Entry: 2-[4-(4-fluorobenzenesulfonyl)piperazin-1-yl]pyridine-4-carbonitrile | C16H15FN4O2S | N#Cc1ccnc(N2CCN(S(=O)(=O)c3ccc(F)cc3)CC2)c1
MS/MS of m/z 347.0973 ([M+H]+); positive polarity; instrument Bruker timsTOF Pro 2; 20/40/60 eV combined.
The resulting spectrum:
**large** 120.0560 347.0976
**medium** 68.0495 95.0290 103.0295 133.0637 144.0561 146.0718
**small** 105.0450 132.0560 158.0717 187.0984
CCS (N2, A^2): 177.7
